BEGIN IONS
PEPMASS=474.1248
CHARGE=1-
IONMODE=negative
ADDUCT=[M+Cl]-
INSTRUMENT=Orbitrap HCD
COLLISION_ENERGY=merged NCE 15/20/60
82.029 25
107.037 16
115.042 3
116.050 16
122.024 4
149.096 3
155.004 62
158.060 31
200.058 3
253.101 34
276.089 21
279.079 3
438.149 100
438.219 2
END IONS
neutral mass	439.1566
precursor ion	C23H25ClN3O4S-
fragments	116.050 C8H6N-, 82.029 C4H4NO-
formula	C23H25N3O4S
rdbe	13
groups	amide; sulfonamide; benzene ring; piperidine
smiles	Cc1onc(-c2ccccc2)c1C(=O)Nc1ccc(S(=O)(=O)N2CCC(C)CC2)cc1
name	5-methyl-N-{4-[(4-methylpiperidin-1-yl)sulfonyl]phenyl}-3-phenyl-1,2-oxazole-4-carboxamide
